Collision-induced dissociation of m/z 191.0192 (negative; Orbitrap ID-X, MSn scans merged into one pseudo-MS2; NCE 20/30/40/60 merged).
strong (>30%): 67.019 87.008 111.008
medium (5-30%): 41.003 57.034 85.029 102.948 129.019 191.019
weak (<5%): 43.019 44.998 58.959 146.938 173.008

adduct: [M-H]-
neutral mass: 192.0270
candidate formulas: C7H7ClF2N2 (-0.6 ppm), C6H8O7 (-2.7 ppm), C5H3F3N4O (+3.0 ppm), C7H9FO3S (+4.3 ppm)
formula: C6H8O7
fragments: 129.019 C5H5O4-, 111.008 C5H3O3-, 87.008 C3H3O3-, 85.029 C4H5O2-, 67.019 C4H3O-
class: Organic acids and derivatives > Carboxylic acids and derivatives > Tricarboxylic acids and derivatives
np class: Fatty acids / Fatty Acids and Conjugates / Hydroxy fatty acids
smiles: O=C(O)CC(O)(CC(=O)O)C(=O)O
name: citric acid
reported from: Caenorhabditis elegans, Aronia melanocarpa and others
